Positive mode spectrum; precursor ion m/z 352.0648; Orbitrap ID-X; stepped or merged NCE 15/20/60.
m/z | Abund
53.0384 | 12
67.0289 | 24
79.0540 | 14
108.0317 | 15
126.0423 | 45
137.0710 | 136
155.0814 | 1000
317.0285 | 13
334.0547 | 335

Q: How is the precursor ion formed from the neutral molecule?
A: [M+H]+
Q: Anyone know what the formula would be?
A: C15H18BrN3O2
Q: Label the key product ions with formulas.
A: 334.0547 C15H17BrN3O+, 137.0710 C7H9N2O+
Q: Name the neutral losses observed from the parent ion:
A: H2O (water) to 334.0547
Q: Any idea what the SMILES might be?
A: CCCc1cc(C(=O)NCC(O)c2cccc(Br)c2)n[nH]1
